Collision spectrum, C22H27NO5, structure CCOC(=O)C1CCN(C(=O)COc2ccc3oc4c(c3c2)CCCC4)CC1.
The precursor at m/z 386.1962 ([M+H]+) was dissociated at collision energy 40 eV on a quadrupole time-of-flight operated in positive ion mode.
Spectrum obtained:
Peak | Product m/z | int %
:--- | :--- | :---
1 | 312.1599 | 4
2 | 201.0920 | 100
3 | 188.0842 | 48
4 | 187.0763 | 10
5 | 173.0972 | 19
6 | 171.0813 | 31
7 | 170.1183 | 43
8 | 160.0528 | 22
9 | 158.1185 | 20
10 | 156.1026 | 54
11 | 142.0873 | 14
12 | 126.0929 | 4
13 | 112.0766 | 17
14 | 99.0447 | 3
15 | 84.0819 | 5
16 | 82.0661 | 23
